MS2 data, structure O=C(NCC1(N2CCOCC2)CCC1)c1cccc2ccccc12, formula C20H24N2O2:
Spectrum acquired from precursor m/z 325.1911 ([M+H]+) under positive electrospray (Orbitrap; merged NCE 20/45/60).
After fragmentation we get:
88.0753	58	C4H10NO+
126.0910	38	C7H12NO+
145.0644	98
154.1224	50	C9H16NO+
155.0488	999	C11H7O+
183.0679	26	C12H9NO+
198.0915	26	C13H12NO+
238.1228	164	C16H16NO+
325.1911	789	C20H25N2O2+
